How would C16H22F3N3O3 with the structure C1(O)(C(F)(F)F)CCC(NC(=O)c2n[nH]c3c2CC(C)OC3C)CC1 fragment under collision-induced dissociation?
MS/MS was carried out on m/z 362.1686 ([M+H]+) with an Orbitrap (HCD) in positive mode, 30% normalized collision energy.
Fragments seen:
362.168 (38, C16H23F3N3O3+), 197.092 (999), 196.108 (177, C9H14N3O2+), 179.082 (62, C9H11N2O2+), 149.057 (21, C7H8F3+)
